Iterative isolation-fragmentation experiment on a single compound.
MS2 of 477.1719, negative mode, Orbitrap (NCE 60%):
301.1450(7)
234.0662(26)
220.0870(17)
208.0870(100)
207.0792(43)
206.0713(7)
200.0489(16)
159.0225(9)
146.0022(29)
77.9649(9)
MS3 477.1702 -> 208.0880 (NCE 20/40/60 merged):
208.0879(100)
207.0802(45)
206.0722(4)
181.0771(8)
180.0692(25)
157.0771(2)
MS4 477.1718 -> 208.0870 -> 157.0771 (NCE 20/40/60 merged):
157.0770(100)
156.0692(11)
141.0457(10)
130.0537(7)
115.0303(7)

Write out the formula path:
C24H25N6O3S- -(C11H15N3O3S)-> C13H10N3-
Q: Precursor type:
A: [M-H]-
Q: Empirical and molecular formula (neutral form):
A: C24H26N6O3S
Q: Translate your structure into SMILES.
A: c12ccccc1[nH]c(-c1ccc(NC(=O)C3CCCN(S(=O)(=O)c4cn(CC)cn4)C3)cc1)n2
Q: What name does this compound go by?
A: N-[4-(1H-1,3-BENZODIAZOL-2-YL)PHENYL]-1-[(1-ETHYL-1H-IMIDAZOL-4-YL)SULFONYL]PIPERIDINE-3-CARBOXAMIDE
